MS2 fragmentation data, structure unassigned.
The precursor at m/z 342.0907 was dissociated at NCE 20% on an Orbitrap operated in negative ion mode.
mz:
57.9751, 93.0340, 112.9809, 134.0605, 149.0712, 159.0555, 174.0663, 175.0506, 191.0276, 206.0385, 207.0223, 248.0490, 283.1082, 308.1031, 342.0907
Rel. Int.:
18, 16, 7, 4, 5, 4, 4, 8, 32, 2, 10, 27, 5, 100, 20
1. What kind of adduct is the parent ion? [M-H]-
2. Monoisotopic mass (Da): 343.0991
3. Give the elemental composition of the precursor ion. C17H16N3O3S-
4. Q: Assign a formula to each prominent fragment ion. 248.0490 C11H10N3O2S-; 207.0223 C9H7N2O2S-; 191.0276 C9H7N2OS-; 93.0340 C6H5O-; 57.9751 CNS-
5. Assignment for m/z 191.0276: C9H7N2OS-
6. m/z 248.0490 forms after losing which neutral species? C6H6O
7. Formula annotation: C17H17N3O3S
8. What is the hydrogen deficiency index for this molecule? 11
9. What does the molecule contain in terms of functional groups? amide; benzene ring
10. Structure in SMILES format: c1ccc(OCC(=O)NC(=S)NNC(=O)c2ccc(C)cc2)cc1
